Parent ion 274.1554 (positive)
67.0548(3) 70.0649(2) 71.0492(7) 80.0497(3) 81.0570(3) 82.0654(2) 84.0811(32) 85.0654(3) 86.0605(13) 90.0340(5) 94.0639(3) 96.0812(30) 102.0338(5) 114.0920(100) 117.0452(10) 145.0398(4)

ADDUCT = [M+H]+
FORMULA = C15H19N3O2
GROUPS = amide; alcohol; tertiary amine; nitrile; benzene ring; piperidine
SMILES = N#Cc1ccccc1NC(=O)CCN1CCCC(O)C1
NAME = N-(2-cyanophenyl)-3-(3-hydroxypiperidin-1-yl)propanamide
INSTRUMENT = Bruker timsTOF Pro 2
COLLISION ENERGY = 60 eV
CCS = 160.5
